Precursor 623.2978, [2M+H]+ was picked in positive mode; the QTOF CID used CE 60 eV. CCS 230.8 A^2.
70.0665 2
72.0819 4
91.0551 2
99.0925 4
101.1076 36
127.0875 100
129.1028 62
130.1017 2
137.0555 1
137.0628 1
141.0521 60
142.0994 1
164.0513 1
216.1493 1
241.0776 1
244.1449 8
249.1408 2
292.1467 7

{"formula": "C15H19F2N3O2", "fragments": "244.1449 C14H18N3O+, 129.1028 C6H13N2O+, 127.0875 C6H11N2O+, 101.1076 C5H13N2+, 99.0925 C5H11N2+, 72.0819 C4H10N+", "smiles": "CC1CN(C(=O)NCc2ccc(C(F)F)cc2)CC(=O)N1C"}
